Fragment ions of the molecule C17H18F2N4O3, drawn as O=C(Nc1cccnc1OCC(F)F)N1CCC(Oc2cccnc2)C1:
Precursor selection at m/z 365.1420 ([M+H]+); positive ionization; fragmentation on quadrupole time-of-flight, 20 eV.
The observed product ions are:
+++ over 30% | 191.082,365.143 [C17H19F2N4O3+]
++ 5 to 30% | 96.045,270.105 [C12H14F2N3O2+],163.051
+ up to 5% | 201.048 [C8H7F2N2O2+],120.045,165.103 [C9H13N2O+]
